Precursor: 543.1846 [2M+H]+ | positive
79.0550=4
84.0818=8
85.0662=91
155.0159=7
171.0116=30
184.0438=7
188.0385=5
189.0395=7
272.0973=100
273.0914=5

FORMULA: C12H17NO4S
GROUPS: methoxy, sulfonamide, benzene ring
SMILES: COc1ccccc1S(=O)(=O)NC1CCCOC1
INSTRUMENT: Bruker timsTOF Pro 2
COLLISION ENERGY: 40 eV
CCS: 210.4
